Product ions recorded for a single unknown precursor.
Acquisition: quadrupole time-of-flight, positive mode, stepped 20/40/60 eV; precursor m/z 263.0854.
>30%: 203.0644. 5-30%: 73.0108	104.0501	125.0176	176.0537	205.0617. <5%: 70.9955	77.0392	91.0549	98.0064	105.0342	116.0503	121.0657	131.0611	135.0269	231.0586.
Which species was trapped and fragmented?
[M+H]+
Proposed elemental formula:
C13H14N2O2S
Inferred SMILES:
c1cccc(C(OC)C(=O)Nc2nc(C)cs2)c1
